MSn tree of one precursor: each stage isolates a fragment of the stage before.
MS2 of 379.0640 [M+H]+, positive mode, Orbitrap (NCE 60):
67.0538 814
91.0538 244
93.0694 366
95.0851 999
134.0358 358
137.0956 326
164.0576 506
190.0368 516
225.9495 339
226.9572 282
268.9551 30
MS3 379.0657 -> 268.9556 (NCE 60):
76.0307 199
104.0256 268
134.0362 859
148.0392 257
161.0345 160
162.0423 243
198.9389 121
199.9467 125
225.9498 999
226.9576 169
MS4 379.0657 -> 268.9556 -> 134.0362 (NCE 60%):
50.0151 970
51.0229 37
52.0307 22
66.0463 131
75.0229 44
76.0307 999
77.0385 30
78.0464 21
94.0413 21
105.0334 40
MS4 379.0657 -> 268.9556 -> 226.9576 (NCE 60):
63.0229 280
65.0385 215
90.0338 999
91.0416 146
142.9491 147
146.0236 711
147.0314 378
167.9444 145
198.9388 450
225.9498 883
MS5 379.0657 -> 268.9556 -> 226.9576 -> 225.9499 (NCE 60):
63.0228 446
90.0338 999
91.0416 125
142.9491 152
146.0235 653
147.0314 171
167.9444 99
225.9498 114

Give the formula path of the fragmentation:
C17H20BrN2O3+ -(C8H14)-> C9H6BrN2O3+ -(CNO)-> C8H6BrNO2+ -(H)-> C8H5BrNO2+
1. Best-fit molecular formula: C17H19BrN2O3
2. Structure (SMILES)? c1c(Br)c(C=NNC(=O)C2C3CCCCC32C)cc2c1OCO2
